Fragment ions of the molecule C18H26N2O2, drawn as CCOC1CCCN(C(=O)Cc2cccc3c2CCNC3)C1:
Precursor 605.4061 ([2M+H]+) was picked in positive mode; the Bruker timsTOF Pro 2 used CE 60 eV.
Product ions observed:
84.0815(100) [C5H10N+]
128.1078(39) [C7H14NO+]
130.1232(67) [C7H16NO+]
146.0968(22) [C10H12N+]
157.0651(23) [C11H9O+]
174.0920(18) [C11H12NO+]
286.1808(34) [C18H24NO2+]
303.2069(94) [C18H27N2O2+]
Ion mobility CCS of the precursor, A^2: 244.7
